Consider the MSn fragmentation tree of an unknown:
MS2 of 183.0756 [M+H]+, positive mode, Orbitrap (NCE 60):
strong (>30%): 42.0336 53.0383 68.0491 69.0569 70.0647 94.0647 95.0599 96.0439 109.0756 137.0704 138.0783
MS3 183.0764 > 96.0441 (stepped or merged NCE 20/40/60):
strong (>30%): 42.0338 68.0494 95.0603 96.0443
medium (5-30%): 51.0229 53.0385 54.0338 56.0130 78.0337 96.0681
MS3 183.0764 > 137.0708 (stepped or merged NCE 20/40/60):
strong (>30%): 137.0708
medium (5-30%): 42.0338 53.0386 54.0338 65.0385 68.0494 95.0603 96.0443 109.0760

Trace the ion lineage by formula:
C8H11N2O3+ -(CH2O2)-> C7H9N2O+
Formula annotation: C8H10N2O3. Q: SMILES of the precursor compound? Cc1nc(=O)[nH]c(C)c1CC(=O)O.
